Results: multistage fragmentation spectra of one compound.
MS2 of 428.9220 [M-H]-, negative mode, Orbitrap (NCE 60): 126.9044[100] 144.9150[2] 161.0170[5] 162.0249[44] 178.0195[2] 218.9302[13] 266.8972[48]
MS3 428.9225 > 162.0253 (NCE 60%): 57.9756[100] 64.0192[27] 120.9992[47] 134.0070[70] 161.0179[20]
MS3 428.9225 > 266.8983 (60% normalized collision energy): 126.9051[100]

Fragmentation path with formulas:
C14H10IN2O2S2- -(C6H4IO2S)-> C8H6N2S-
C14H10IN2O2S2- -(C8H6N2S)-> C6H4IO2S-
Q: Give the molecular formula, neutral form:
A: C14H11IN2O2S2
Q: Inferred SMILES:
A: Cc1cccc2sc(NS(=O)(=O)c3ccc(I)cc3)nc12
